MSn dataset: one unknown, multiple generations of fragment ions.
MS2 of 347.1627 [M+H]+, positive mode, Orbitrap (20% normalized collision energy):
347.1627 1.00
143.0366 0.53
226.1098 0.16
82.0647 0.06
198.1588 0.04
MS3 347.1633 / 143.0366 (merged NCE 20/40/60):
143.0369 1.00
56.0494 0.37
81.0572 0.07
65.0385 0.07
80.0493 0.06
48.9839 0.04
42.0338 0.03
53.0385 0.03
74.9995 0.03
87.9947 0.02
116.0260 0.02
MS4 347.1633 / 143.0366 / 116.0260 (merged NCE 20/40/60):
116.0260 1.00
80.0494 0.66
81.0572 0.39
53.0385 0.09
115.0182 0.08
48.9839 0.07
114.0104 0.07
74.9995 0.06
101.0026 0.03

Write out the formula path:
C18H24ClN4O+, minus C12H16N2O gives C6H8ClN2+, minus CHN gives C5H7ClN+
{"formula": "C18H23ClN4O", "smiles": "Cn1nc(CN2CCC(NC(=O)c3ccccc3)CC2)c(Cl)c1C"}
